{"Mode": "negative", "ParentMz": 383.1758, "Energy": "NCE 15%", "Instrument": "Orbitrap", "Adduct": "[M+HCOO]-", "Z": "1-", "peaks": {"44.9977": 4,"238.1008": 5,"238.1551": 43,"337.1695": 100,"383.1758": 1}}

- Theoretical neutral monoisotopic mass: 338.1776
- Candidate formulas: C16H26N4O2S (-0.1 ppm), C14H20F2N8 (-0.9 ppm), C18H27ClN2O2 (+4.4 ppm), C13H24F6N2O (-5.0 ppm); 18 CHNOPSFCl formulas within 5 ppm
- Molecular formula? C16H26N4O2S
- Top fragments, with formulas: 337.1695 C16H25N4O2S-, 238.1551 C12H20N3O2-
- What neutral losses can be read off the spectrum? CH2O2 (formic acid from the adduct) to 337.1695
- Structure, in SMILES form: CC(C)(C)NC(=O)N1CCC(CNC(=O)Nc2cccs2)CC1
